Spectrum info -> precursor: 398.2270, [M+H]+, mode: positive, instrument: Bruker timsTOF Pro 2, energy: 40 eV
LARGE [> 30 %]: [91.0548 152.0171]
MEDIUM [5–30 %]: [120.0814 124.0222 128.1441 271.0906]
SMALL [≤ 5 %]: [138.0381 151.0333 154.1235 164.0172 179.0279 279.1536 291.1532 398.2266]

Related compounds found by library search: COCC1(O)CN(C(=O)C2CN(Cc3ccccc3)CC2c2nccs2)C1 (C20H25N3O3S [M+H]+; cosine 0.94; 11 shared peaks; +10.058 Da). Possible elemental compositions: C19H34ClF2NO3 (+0.5 ppm), C20H32FN3O2S (-0.5 ppm), C23H31N3OS (+2.4 ppm), C15H30F3N7S (-9.6 ppm); 55 CHNOPSFCl formulas within 10 ppm. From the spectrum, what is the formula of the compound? C23H31N3OS. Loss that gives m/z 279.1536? C8H9N. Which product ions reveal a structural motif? 91.0548 = benzyl/tropylium. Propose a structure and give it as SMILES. CC(C)C1CCCN(C(=O)C2CN(Cc3ccccc3)CC2c2nccs2)C1.
